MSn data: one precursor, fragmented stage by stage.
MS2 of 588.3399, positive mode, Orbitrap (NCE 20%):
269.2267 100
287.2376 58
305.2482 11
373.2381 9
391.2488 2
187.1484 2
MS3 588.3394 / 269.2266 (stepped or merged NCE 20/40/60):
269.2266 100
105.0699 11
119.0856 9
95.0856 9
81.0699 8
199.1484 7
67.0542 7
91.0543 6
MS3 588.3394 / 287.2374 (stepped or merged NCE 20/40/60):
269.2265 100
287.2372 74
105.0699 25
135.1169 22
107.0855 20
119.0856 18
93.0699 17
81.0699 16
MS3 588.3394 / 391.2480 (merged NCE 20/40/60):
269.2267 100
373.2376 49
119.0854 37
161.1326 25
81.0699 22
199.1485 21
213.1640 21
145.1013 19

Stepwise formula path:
C29H50NO11+, minus C9H21NO11 gives C20H29+
C29H50NO11+, minus C9H19NO10 gives C20H31O+
C29H50NO11+, minus C6H15NO6 gives C23H35O5+
{"adduct": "[M+NH4]+", "formula": "C29H46O11", "smiles": "O1C(CO)C(O)C(O)C(O)C1OC1CC2C(C)(C)C(O)CCC2(C)C(CCC(C)=CCOC(=O)CC(=O)O)C1=C"}
